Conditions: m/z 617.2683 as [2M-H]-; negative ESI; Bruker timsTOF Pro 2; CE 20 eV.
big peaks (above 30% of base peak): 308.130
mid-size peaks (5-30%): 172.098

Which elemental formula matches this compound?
C16H20FNO4
Peak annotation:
308.130 C16H19FNO4-; 172.098 C8H14NO3-
Give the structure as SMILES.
C(C(=O)N(CCC(=O)O)C1CCOCC1)c1ccccc1F
